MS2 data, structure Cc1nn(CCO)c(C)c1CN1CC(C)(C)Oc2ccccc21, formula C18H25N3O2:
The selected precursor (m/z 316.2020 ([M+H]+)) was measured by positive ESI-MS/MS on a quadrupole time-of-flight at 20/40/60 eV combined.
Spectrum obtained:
> 316.203 | 100
> 153.103 | 71
> 109.076 | 32
> 96.081 | 19
> 82.065 | 9
> 176.107 | 9
> 123.092 | 7
> 94.065 | 7
> 113.084 | 6
> 120.045 | 6
> 70.065 | 4
> 135.092 | 3
